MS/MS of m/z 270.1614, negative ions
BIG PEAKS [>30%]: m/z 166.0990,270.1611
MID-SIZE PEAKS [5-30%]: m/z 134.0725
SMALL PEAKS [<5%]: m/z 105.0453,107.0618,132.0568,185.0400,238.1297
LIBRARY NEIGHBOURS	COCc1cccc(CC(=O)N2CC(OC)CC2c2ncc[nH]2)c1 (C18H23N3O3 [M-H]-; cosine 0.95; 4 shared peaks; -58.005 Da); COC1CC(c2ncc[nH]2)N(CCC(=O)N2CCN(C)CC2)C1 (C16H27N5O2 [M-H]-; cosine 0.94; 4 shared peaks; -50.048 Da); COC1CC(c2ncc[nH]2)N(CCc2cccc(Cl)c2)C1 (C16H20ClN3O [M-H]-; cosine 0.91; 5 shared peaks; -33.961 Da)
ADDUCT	[M-H]-
FORMULA	C16H21N3O
FRAGMENTS	166.0990 C8H12N3O-, 134.0725 C7H8N3-
GROUPS	methoxy; tertiary amine; benzene ring; pyrrolidine; imidazole
NAME	2-[(4R)-4-methoxy-1-(2-phenylethyl)pyrrolidin-2-yl]-1H-imidazole
SMILES	COC1CC(c2ncc[nH]2)N(CCc2ccccc2)C1
INSTRUMENT	Bruker timsTOF Pro 2
COLLISION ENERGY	20 eV
CCS	167.2
